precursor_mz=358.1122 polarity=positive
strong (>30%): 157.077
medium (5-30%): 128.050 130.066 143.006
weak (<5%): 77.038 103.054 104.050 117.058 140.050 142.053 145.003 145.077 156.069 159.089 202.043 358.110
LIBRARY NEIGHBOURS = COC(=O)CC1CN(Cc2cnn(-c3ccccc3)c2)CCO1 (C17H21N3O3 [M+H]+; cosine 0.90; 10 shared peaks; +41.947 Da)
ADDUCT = [M+H]+
CANDIDATE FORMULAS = C19H17ClFN3O (+1.4 ppm), C9H17F6N5OS (-2.5 ppm), C9H17F2N7O4S (+5.2 ppm), C22H13F2N3 (-7.9 ppm); 93 CHNOPSFCl formulas within 10 ppm
FORMULA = C19H17ClFN3O
PRECURSOR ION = C19H18ClFN3O+
FRAGMENTS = 143.006 C7H5ClF+, 128.050 C9H6N+
SMILES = CN(Cc1cnn(-c2ccccc2)c1)C(=O)Cc1c(F)cccc1Cl
INSTRUMENT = Bruker timsTOF Pro 2
COLLISION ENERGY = 40 eV
CCS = 182.7
